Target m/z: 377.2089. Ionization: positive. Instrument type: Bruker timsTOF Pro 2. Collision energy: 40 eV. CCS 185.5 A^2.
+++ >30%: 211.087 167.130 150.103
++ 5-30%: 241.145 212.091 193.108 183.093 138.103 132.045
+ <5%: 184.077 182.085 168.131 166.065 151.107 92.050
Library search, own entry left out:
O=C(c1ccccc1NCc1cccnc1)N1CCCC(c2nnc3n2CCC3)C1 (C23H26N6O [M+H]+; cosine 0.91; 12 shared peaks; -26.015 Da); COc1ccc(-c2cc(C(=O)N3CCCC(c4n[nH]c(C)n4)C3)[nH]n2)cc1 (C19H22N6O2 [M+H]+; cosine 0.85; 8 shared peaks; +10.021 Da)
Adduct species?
[M+H]+
Neutral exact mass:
376.2012
Molecular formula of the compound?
C21H24N6O
Best-matching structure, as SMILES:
O=C(NCCc1nnc2n1CCCC2)c1ccccc1NCc1cccnc1
